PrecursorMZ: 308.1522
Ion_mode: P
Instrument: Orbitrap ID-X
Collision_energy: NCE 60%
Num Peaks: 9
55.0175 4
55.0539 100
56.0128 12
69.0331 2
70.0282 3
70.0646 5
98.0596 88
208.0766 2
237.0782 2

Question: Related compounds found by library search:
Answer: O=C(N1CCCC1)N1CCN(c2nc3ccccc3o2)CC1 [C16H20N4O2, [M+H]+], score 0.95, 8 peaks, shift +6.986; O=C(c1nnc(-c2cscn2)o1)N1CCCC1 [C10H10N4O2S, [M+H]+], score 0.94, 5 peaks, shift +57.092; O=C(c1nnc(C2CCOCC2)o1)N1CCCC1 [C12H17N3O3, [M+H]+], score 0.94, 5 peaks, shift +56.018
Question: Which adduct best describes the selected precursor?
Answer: [M+H]+
Question: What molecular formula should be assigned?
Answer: C16H22ClN3O
Question: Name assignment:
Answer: 1-(5-chloro-2-methylphenyl)-4-(1-pyrrolidinylcarbonyl)piperazine
Question: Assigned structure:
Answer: Cc1ccc(Cl)cc1N1CCN(C(=O)N2CCCC2)CC1
